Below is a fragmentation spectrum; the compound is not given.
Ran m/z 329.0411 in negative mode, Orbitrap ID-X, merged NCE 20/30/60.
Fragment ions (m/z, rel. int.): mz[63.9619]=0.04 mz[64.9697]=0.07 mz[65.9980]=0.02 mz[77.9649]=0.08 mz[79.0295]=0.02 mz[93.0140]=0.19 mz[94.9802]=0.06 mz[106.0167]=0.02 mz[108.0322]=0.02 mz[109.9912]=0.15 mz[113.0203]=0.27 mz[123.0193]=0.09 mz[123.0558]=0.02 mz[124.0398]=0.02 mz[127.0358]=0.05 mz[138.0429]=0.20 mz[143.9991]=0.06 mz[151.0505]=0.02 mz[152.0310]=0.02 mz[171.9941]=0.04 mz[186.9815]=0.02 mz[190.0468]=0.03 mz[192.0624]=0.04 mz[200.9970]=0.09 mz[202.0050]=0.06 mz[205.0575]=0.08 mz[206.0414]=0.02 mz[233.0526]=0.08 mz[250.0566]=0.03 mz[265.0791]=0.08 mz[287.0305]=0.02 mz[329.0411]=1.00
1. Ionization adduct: [M-H]-
2. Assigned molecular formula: C13H12F2N2O4S
3. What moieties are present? ester; methoxy; sulfonamide; benzene ring; aryl fluoride
4. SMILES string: COC(=O)C1=CN(Cc2cc(F)cc(F)c2)S(=O)(=O)N=C1C
